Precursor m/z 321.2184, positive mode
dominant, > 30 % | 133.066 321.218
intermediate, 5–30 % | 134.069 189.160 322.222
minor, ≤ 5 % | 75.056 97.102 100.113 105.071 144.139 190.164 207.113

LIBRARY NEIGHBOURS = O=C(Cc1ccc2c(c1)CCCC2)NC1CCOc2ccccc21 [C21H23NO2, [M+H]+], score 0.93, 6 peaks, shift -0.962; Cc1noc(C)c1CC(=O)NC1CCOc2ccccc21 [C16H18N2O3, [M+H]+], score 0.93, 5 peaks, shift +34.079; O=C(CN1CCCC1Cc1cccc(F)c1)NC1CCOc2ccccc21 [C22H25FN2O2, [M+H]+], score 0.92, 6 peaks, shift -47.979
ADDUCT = [M+H]+
FORMULA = C18H28N2O3
FRAGMENTS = 207.113 C11H15N2O2+, 189.160 C9H21N2O2+, 144.139 C8H18NO+, 133.066 C9H9O+, 75.056 C2H7N2O+
SMILES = CC(C)(C)C(CCO)NCC(=O)NC1CCOc2ccccc21
INSTRUMENT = Bruker timsTOF Pro 2
COLLISION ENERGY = 20 eV
